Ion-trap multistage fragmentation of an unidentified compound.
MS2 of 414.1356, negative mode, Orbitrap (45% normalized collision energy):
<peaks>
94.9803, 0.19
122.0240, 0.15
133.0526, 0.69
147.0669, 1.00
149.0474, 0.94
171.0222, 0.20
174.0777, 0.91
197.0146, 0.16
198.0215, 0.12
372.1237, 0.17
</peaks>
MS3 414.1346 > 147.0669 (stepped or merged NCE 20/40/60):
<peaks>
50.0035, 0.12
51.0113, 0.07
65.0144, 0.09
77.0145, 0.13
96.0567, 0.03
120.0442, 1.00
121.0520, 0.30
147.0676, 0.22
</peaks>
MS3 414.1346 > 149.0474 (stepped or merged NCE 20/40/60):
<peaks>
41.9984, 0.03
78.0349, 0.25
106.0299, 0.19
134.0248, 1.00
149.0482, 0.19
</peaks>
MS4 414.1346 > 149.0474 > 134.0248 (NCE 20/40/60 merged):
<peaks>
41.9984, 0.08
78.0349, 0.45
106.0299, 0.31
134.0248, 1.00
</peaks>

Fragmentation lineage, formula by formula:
C18H20N7O3S- -(C11H13N3O3S)-> C7H7N4-
ADDUCT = [M-H]-
FORMULA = C18H21N7O3S
SMILES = CC(=O)Nc1ccc(S(=O)(=O)N2CCN(c3cnn4c(C)nnc4c3)CC2)cc1
NAME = N-{4-[(4-{3-METHYL-[1,2,4]TRIAZOLO[4,3-B]PYRIDAZIN-7-YL}PIPERAZIN-1-YL)SULFONYL]PHENYL}ACETAMIDE
